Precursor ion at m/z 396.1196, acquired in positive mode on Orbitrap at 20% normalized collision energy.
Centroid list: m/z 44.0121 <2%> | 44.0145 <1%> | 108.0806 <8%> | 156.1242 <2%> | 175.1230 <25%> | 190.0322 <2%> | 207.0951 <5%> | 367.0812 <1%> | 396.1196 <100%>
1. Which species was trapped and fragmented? [M]+
2. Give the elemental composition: C21H22N3OS2+
3. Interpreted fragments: 108.0806 C7H10N+
4. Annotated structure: CCn1c(=Cc2cccc[n+]2CC)sc(=C2Sc3ccccc3N2C)c1=O
